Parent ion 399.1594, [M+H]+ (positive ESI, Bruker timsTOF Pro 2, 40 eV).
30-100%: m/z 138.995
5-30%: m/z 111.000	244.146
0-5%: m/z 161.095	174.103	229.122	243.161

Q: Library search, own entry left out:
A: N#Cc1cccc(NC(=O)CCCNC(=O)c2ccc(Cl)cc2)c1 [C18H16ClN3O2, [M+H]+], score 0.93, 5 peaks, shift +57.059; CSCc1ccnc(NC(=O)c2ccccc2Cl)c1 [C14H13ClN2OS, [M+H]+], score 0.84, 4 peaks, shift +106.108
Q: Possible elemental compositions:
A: C21H23ClN4O2 (+2.9 ppm), C11H21ClF2N10O2 (+3.9 ppm), C17H29Cl2FN2O3 (-4.5 ppm), C13H24F2N6O4S (-6.7 ppm); 135 CHNOPSFCl formulas within 10 ppm
Q: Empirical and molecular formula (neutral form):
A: C21H23ClN4O2
Q: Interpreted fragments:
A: 138.995 C7H4ClO+, 111.000 C6H4Cl+
Q: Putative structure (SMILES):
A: Cc1cc(NC(=O)CCCNC(=O)c2ccc(Cl)cc2)c(C#N)cc1N(C)C
